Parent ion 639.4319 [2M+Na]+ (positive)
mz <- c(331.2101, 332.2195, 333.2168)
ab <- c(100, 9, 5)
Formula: C16H28N4O2
Instrument: Bruker timsTOF Pro 2
Collision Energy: 60 eV
Ccs: 270.2
